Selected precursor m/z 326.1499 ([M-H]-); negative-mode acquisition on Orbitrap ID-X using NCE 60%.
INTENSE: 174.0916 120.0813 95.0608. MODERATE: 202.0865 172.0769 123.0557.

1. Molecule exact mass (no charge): 327.1583
2. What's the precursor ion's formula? C18H20N3O3-
3. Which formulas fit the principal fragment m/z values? 202.0865 C12H12NO2-, 174.0916 C11H12NO-, 123.0557 C6H7N2O-, 120.0813 C8H10N-, 95.0608 C5H7N2-
4. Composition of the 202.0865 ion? C12H12NO2-
5. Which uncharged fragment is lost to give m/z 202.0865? C6H8N2O
6. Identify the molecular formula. C18H21N3O3
7. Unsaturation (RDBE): 10
8. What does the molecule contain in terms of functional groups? amide, benzene ring, furan
9. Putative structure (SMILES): CC(=NNC(=O)CCC(=O)Nc1ccc(C)c(C)c1)c1ccco1
